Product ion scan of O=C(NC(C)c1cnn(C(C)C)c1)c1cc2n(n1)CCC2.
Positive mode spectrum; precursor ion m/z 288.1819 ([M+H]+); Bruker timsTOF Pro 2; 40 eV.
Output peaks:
mz=95.062 | int=71 | assignment=C5H7N2+; mz=135.056 | int=100 | assignment=C7H7N2O+; mz=137.108 | int=12 | assignment=C8H13N2+
